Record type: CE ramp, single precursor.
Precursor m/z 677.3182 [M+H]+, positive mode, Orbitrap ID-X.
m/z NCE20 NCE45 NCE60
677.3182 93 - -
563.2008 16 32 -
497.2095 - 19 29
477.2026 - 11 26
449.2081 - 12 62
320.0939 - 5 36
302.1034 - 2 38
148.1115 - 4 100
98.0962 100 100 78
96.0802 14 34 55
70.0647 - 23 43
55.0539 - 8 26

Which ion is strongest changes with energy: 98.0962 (C6H12N+) at the low end, 148.1115 (C10H14N+) at the high end.
Formula	C35H39F3N8O3
Class	Anilides
Smiles	C1(NC(=O)c2ccc(Nc3ncc4c(n3)-c3c(c(C(=O)Nc5c(CC)cccc5CC)nn3C)CC4)c(OC(F)(F)F)c2)CCN(C)CC1
Name	NMS-P715
